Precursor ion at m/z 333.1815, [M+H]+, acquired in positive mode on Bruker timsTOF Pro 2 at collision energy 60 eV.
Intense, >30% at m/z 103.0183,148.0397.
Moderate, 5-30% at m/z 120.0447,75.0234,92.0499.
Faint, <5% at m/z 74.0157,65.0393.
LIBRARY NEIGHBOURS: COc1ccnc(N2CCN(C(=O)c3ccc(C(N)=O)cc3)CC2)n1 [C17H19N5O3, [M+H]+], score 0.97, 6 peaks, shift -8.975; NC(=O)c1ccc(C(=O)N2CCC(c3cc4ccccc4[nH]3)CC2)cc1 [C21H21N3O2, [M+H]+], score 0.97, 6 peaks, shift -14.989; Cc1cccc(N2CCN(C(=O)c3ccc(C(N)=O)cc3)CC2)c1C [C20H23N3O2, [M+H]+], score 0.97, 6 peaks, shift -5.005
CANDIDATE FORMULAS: C18H24N2O4 (+1.9 ppm), C16H21FN6O (-5.6 ppm), C14H20N8O2 (+9.9 ppm); 35 CHNOPSFCl formulas within 10 ppm
FORMULA: C18H24N2O4
FRAGMENTS: 148.0397 C8H6NO2+; 120.0447 C7H6NO+; 103.0183 C7H3O+; 92.0499 C6H6N+; 75.0234 C6H3+
SMILES: CCCC1(C(=O)OCC)CCCN1C(=O)c1ccc(C(N)=O)cc1
NAME: ethyl 1-(4-carbamoylbenzoyl)-2-propylpyrrolidine-2-carboxylate
